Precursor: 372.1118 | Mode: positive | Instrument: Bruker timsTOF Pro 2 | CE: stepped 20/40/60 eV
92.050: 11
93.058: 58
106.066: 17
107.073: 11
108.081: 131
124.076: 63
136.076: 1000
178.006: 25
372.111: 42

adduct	[M+H]+
neutral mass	371.1037
candidate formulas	C14H15F2N5O5 (+1.1 ppm), C19H18ClN3O3 (+2.3 ppm), C23H18NO2P (-8.1 ppm); 113 CHNOPSFCl formulas within 10 ppm
formula	C19H18ClN3O3
fragments	136.076 C8H10NO+; 124.076 C7H10NO+; 108.081 C7H10N+
smiles	Cc1cc(C)c(CNC(=O)c2c(-c3ccccc3Cl)noc2C)c(=O)[nH]1
name	3-(2-chlorophenyl)-N-[(4,6-dimethyl-2-oxo-1,2-dihydropyridin-3-yl)methyl]-5-methyl-1,2-oxazole-4-carboxamide
